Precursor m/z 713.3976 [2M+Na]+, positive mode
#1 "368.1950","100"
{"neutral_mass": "345.2052", "formula": "C19H27N3O3", "fragments": "368.1950 C19H27N3NaO3+", "instrument": "Bruker timsTOF Pro 2", "collision_energy": "60 eV", "ccs": "269.6"}
